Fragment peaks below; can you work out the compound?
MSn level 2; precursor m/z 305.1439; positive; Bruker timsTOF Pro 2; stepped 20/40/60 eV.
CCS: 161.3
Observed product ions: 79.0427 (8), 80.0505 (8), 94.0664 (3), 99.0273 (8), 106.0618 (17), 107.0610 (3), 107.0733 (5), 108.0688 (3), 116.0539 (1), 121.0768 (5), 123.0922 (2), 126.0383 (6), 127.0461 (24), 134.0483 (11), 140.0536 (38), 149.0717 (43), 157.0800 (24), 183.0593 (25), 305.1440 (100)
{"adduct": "[M+H]+", "neutral_mass": "304.1358", "precursor_ion": "C15H21N4OS+", "fragments": "183.0593 C8H11N2OS+; 149.0717 C8H9N2O+; 140.0536 C7H10NS+", "formula": "C15H20N4OS", "rdbe": "8", "groups": "urea; pyridine; thiazole", "smiles": "Cc1nc(C)c(CCNC(=O)NC(C)c2ccncc2)s1"}
